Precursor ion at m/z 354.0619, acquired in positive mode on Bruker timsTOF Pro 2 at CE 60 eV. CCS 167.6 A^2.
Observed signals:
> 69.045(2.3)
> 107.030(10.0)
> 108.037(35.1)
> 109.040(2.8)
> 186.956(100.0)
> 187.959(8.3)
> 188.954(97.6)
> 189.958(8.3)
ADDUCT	[M+H]+
FORMULA	C15H17BrFN3O
SMILES	COC1CC(c2ncc[nH]2)N(Cc2cccc(Br)c2F)C1
